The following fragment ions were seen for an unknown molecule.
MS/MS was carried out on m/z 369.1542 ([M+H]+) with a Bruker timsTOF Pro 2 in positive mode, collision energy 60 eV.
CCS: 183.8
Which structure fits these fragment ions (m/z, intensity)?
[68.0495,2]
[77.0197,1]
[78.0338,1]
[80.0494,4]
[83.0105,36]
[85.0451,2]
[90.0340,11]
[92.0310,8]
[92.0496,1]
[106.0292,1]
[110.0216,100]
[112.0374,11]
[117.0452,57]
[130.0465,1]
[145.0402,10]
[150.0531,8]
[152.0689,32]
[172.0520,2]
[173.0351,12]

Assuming [M+H]+, what neutral mass results? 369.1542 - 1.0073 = 368.1469 Da.
Mass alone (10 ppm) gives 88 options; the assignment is C17H19F3N4O2, error +2.5 ppm, RDBE 9.
What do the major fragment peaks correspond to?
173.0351 C9H5N2O2+, loss of C8H15F3N2
152.0689 C6H9F3N+, loss of C11H11N3O2
145.0402 C8H5N2O+, loss of C9H15F3N2O
117.0452 C7H5N2+, loss of C10H15F3N2O2
112.0374 C3H5F3N+, loss of C14H15N3O2
110.0216 C3H3F3N+, loss of C14H17N3O2
83.0105 C2H2F3+, loss of C15H18N4O2
The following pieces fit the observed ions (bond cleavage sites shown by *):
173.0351 *C(=O)c1coc(-c2cccnc2)n1
152.0689 *C1CCN(CC(F)(F)F)C1
145.0402 *c1coc(-c2cccnc2)n1
83.0105 *CC(F)(F)F
Answer: C17H19F3N4O2, CCN(C(=O)c1coc(-c2cccnc2)n1)C1CCN(CC(F)(F)F)C1
